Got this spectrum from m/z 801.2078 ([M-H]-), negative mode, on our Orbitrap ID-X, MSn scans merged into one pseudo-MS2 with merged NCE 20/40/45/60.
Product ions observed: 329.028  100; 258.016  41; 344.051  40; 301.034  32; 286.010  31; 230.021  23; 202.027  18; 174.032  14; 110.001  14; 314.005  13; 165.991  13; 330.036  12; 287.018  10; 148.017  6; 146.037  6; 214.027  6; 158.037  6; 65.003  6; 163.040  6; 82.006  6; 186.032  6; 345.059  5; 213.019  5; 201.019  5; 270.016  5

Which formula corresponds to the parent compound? C34H42O22. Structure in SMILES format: COc1cc(-c2oc3cc(O)c(OC)c(O)c3c(=O)c2OC2OC(COC3OC(CO)C(O)C(O)C3O)C(O)C(O)C2OC2OCC(O)(CO)C2O)ccc1O. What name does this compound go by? 3-O-[b-D-Apiofuranosyl-(1-2)-[b-D-glucopyranosyl-(.
